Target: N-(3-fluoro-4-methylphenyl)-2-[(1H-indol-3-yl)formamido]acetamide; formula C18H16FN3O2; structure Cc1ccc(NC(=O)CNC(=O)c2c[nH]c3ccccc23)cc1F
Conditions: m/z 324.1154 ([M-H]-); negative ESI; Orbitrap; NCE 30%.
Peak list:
41.998	86
116.050	538
181.077	225
207.057	999
